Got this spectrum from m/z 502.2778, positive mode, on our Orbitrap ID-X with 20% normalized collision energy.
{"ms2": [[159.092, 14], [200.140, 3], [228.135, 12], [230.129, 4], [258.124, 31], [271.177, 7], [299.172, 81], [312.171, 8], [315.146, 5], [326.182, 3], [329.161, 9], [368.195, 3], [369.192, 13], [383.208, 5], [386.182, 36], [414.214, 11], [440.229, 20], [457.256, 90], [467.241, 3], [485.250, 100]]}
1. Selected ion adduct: [M+NH4]+
2. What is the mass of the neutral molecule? 484.2434
3. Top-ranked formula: C24H32N6O5
4. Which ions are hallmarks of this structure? 159.092 = tryptophan immonium
5. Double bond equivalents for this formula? 12
6. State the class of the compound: Carboxylic acids and derivatives / Amino acids, peptides, and analogues
7. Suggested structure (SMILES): CC1NC(=O)CNC(=O)C(C(C)C)NC(=O)C(C)NC(=O)C(Cc2c[nH]c3ccccc23)NC1=O
